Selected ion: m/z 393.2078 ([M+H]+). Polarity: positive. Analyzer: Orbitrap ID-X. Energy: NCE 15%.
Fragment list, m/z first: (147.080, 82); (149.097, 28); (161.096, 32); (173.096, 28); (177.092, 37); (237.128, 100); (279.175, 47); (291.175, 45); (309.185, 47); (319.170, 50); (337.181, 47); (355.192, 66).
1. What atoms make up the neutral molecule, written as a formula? C22H29FO5
